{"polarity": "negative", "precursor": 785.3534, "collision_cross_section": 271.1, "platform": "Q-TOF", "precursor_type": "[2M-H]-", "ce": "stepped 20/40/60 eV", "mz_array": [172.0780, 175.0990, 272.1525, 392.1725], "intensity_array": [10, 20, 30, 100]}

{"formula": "C21H23N5O3", "fragments": "392.1725 C21H22N5O3-, 272.1525 C14H18N5O-, 175.0990 C9H11N4-, 172.0780 C11H10NO-", "smiles": "CC(C)c1nnc2ccc(NC(=O)C3CCCN3C(=O)c3ccccc3O)cn12", "name": "1-(2-hydroxybenzoyl)-N-[3-(propan-2-yl)-[1,2,4]triazolo[4,3-a]pyridin-6-yl]pyrrolidine-2-carboxamide"}
